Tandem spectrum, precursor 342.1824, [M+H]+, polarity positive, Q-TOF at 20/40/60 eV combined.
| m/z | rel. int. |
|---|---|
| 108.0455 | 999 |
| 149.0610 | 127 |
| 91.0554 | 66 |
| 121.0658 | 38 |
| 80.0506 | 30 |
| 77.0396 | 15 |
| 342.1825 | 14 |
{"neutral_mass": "341.1739", "formula": "C19H23N3O3", "smiles": "COc1cc(C(=O)N2CCN(C(=O)c3ccn(C)c3)CC2)ccc1C"}
